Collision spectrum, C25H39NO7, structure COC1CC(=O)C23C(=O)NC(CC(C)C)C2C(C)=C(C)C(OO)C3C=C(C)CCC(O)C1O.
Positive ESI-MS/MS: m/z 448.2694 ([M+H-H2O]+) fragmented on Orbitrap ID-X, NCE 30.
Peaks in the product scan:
86.0961  1.00 C5H12N+
267.1378  0.76 C18H19O2+
398.2327  0.58 C24H32NO4+
380.2234  0.49 C24H30NO3+
285.1488  0.45 C18H21O3+
234.1497  0.44
